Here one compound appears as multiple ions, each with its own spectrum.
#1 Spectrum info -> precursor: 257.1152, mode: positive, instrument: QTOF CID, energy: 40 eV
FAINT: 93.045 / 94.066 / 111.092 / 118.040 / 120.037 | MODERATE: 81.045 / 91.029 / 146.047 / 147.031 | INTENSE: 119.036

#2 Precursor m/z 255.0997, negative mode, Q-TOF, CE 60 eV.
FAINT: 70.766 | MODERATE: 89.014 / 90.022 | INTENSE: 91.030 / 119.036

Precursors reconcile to 256.1079 from 257.1152 as [M+H]+, 256.1070 from 255.0997 as [M-H]-.
{"formula": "C12H12N6O", "fragments": "from the [M-H]- precursor, 119.036 C5H3N4-; 91.030 C5H3N2-; 90.022 C5H2N2-; 89.014 C5HN2-", "smiles": "N#CC1CCC(NC(=O)c2ccc3[nH]nnc3n2)C1"}
